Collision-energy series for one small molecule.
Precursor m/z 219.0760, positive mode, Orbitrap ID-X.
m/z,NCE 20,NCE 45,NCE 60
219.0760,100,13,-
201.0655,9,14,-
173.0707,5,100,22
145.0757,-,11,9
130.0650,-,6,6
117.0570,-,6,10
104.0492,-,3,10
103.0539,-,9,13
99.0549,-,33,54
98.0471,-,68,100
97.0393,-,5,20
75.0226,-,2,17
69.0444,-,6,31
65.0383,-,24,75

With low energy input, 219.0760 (C11H11N2O3+) is the prominent product ion; with high energy input, 98.0471 (C4H6N2O+) is.
Adduct: [M+H]+
Formula: C11H10N2O3
Smiles: Cn1ccnc1Oc1cccc(C(=O)O)c1
